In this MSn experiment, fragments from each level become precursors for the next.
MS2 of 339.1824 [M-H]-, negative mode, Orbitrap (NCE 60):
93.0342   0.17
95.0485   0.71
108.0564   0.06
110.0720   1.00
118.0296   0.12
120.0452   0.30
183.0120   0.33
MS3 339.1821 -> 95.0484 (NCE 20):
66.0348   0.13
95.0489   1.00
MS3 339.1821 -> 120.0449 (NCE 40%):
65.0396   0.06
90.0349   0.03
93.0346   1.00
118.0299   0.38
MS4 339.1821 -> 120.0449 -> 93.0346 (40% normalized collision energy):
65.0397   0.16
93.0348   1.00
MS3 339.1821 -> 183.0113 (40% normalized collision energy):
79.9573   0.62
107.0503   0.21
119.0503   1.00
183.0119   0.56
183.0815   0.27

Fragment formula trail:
C19H23N4O2- -(C15H18NO2)-> C4H5N3-
C19H23N4O2- -(C12H17N3O)-> C7H6NO- -(CHN)-> C6H5O-
{"formula": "C19H24N4O2", "smiles": "Cc1cc(NC(=O)NC2CC3(CCCC3)Oc3ccccc32)n(C)n1"}
